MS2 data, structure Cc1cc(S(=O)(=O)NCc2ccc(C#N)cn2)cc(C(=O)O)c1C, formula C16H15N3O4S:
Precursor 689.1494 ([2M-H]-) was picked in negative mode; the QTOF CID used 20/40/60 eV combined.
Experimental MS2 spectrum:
- 344.071 (1.00)
- 213.023 (0.35)
- 300.081 (0.24)
- 132.056 (0.10)
- 195.093 (0.09)
- 169.033 (0.08)
- 236.119 (0.03)
- 273.070 (0.02)
Collision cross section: 241.4
